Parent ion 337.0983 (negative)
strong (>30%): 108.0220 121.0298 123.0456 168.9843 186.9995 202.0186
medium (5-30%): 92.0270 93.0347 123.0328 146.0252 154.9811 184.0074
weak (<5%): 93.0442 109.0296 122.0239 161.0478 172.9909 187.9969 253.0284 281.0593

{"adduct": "[M-H]-", "formula": "C14H18N4O4S", "fragments": "202.0186 C7H8NO4S-; 123.0456 C7H7O2-; 121.0298 C7H5O2-", "groups": "phenol, methoxy, sulfonamide, benzene ring", "smiles": "COc1cccc(O)c1S(=O)(=O)NCc1cn(C2CCC2)nn1", "instrument": "Bruker timsTOF Pro 2", "collision_energy": "40 eV", "ccs": "174.7"}
